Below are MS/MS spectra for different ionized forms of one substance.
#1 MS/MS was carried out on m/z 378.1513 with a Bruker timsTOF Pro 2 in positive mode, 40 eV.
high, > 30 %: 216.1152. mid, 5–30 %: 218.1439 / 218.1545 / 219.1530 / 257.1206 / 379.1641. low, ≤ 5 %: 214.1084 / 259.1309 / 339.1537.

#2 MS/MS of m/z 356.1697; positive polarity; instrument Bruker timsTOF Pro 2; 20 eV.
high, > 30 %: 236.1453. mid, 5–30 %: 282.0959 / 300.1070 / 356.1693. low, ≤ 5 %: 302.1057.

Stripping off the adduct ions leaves 355.1621 from 378.1513 as [M+Na]+; 355.1624 from 356.1697 as [M+H]+.
Formula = C18H26FNO3S
Fragments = from the [M+Na]+ precursor, 218.1545 C14H20NO+, 216.1152 C12H16FNNa+
Name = 1-{4-[(3-fluorophenyl)methyl]piperidin-1-yl}-2-(2-methylpropane-2-sulfonyl)ethan-1-one
Smiles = CC(C)(C)S(=O)(=O)CC(=O)N1CCC(Cc2cccc(F)c2)CC1
